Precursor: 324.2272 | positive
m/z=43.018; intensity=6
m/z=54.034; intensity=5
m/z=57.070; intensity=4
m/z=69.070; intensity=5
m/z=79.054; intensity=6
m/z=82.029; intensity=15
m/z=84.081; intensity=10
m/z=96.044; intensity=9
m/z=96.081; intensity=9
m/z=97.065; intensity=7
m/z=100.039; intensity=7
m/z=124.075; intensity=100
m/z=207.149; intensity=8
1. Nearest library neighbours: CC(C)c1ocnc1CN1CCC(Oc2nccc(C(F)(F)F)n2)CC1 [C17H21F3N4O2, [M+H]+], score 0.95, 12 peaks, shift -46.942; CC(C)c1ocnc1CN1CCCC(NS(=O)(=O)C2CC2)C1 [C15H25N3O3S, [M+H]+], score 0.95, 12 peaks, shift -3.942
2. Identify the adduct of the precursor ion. [M+H]+
3. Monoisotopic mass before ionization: 323.2209
4. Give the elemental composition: C17H29N3O3
5. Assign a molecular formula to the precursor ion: C17H30N3O3+
6. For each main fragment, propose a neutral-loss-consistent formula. 124.075 C7H10NO+, 84.081 C5H10N+, 82.029 C4H4NO+
7. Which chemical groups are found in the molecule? tertiary amine; carbamate; piperidine
8. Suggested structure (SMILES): CC(C)c1ocnc1CN1CCC(NC(=O)OC(C)(C)C)CC1
9. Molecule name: tert-butyl N-(1-{[5-(propan-2-yl)-1,3-oxazol-4-yl]methyl}piperidin-4-yl)carbamate
10. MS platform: Orbitrap ID-X
11. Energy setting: 60% (normalized)
